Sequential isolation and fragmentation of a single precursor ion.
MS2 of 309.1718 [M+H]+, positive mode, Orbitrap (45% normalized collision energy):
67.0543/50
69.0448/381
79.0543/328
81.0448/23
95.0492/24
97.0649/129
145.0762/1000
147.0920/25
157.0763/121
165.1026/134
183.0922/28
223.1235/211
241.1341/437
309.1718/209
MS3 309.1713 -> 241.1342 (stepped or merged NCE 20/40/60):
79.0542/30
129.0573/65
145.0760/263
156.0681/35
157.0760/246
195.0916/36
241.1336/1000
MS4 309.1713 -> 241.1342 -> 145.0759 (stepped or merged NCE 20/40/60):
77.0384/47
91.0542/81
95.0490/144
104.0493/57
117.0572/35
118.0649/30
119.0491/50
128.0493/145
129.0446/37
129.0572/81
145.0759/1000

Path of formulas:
C18H21N4O+ -(C3H4N2)-> C15H17N2O+ -(C6H8O)-> C9H9N2+
Molecular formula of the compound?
C18H20N4O
Structure, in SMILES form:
OC1CC(Cn2cccn2)CC1Nc1ccnc2ccccc12
Putative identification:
rac-(1R,2R)-4-[(1H-pyrazol-1-yl)methyl]-2-[(quinolin-4-yl)amino]cyclopentan-1-ol
